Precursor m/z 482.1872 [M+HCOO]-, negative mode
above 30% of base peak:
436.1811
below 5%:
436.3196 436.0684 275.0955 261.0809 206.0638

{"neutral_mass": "437.1885", "candidate_formulas": "C23H33ClNO3P (+0.8 ppm), C23H27N5O2S (+1.0 ppm), C15H31F3N3O6P (-2.9 ppm), C15H23F4N9O2 (-4.8 ppm); 78 CHNOPSFCl formulas within 5 ppm", "formula": "C23H27N5O2S", "precursor_ion": "C24H28N5O4S-", "neutral_losses": "CH2O2 (formic acid from the adduct) to 436.1811", "smiles": "Cc1cccc(CC)c1NC(=O)CSc1nnc(CNC(=O)c2cccc(C)c2)n1C", "instrument": "Orbitrap ID-X", "collision_energy": "NCE 15%"}
